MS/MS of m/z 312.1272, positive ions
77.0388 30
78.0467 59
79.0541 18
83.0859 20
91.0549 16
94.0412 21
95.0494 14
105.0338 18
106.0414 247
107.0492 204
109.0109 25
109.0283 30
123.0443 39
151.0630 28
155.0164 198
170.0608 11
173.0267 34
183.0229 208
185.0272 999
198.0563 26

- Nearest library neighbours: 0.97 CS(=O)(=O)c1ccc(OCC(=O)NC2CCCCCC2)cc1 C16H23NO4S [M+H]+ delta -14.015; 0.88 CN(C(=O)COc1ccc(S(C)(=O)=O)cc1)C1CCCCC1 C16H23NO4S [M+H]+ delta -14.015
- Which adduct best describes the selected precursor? [M+H]+
- Which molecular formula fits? C15H21NO4S
- Which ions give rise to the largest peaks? 185.0272 C8H9O3S+; 155.0164 C7H7O2S+; 107.0492 C7H7O+; 106.0414 C7H6O+; 78.0467 C6H6+
- List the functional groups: amide; sulfone; benzene ring
- Connectivity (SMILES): CS(=O)(=O)c1ccc(OCC(=O)NC2CCCCC2)cc1
- Which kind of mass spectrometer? Bruker timsTOF Pro 2
- Energy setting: 40 eV
- CCS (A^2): 185.6
